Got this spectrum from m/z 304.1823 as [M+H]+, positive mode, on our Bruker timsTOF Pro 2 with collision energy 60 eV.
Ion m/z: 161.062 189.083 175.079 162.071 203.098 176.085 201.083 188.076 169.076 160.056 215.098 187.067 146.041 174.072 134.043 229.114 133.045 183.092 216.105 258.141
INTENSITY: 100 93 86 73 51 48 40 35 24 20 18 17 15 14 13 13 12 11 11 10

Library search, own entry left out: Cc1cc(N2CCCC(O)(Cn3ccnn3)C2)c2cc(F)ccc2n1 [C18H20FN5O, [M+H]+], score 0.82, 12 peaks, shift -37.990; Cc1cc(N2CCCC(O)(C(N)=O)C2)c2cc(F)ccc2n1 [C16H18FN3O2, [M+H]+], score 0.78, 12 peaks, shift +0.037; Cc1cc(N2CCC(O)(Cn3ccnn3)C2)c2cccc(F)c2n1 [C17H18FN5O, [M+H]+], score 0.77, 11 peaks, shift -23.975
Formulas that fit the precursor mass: C17H22FN3O (+1.1 ppm), C14H23F2N3O2 (-2.7 ppm), C7H23F2N9S (-4.9 ppm); 15 CHNOPSFCl formulas within 10 ppm
Chemical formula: C17H22FN3O
Label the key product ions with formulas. 189.083 C11H10FN2+; 162.071 C10H9FN+; 161.062 C10H8FN+
Can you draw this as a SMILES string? Cc1cc(N2CCN(CC(C)O)CC2)c2cc(F)ccc2n1
